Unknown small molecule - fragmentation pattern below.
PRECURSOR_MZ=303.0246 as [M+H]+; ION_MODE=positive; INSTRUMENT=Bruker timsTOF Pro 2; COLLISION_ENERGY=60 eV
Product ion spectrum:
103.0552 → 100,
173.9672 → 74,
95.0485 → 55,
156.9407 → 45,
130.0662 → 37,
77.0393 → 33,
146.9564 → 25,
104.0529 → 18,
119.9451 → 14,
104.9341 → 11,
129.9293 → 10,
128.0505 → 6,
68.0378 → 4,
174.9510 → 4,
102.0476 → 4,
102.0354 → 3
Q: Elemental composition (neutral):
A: C13H11BrN4
Q: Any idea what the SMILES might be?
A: CC(Nc1ncc(Br)cn1)c1ccc(C#N)cc1
